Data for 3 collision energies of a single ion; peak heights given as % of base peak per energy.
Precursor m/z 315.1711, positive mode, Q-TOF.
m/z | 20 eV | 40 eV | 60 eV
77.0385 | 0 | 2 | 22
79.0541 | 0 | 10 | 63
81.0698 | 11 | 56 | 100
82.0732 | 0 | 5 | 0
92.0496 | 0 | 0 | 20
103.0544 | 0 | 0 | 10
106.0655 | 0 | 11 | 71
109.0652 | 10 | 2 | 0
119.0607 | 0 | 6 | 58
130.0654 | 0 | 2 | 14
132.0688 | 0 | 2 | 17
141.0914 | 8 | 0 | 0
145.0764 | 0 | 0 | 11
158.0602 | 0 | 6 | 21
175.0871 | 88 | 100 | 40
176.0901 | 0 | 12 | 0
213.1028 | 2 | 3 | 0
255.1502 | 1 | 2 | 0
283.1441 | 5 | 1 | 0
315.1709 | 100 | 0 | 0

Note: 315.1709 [C18H23N2O3+] is the top peak at low CE, replaced by 81.0698 [C6H9+] once the energy is high.
1. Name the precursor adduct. [M+H]+
2. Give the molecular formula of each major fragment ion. 175.0871 C10H11N2O+, 158.0602 C10H8NO+, 145.0764 C9H9N2+, 132.0688 C8H8N2+, 130.0654 C9H8N+, 109.0652 C7H9O+, 106.0655 C7H8N+, 92.0496 C6H6N+
3. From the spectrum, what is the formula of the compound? C18H22N2O3
4. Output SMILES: COC(=O)C1CCC(Nc2cccc(-c3nc(C)co3)c2)CC1
